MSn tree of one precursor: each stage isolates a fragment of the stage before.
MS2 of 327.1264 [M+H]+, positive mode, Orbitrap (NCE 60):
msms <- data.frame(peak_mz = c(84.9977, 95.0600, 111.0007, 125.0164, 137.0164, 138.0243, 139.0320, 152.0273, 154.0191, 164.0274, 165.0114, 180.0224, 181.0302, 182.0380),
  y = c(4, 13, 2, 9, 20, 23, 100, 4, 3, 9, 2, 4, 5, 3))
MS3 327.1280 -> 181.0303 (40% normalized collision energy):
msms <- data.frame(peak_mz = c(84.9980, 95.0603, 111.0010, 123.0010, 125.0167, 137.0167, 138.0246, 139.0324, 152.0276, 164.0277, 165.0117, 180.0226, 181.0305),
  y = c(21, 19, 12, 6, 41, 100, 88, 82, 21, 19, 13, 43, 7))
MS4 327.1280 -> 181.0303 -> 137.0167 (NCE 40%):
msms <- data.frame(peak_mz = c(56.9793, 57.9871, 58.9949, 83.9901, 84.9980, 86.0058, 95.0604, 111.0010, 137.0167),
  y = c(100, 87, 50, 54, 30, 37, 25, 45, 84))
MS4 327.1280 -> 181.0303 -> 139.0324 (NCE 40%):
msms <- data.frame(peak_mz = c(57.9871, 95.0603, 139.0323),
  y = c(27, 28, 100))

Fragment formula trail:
C17H19N4OS+ -(C10H12N)-> C7H7N3OS+ -(CH2NO)-> C6H5N2S+
C17H19N4OS+ -(C10H12N)-> C7H7N3OS+ -(CNO)-> C6H7N2S+
1. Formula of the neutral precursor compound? C17H18N4OS
2. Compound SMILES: Cc1nc2sccn2c1C(=O)NN=Cc1ccc(C(C)C)cc1
